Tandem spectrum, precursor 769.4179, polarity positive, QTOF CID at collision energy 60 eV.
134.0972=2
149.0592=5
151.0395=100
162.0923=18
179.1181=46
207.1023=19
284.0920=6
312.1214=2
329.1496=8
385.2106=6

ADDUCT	[2M+H]+
NEUTRAL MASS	384.2049
FORMULA	C22H28N2O4
FRAGMENTS	329.1496 C18H21N2O4+; 207.1023 C12H15O3+; 179.1181 C10H15N2O+; 162.0923 C10H12NO+; 151.0395 C8H7O3+
SMILES	COc1ccc(C(=O)NCc2ccc(C(=O)N(C)C)cc2)c(OCC(C)C)c1
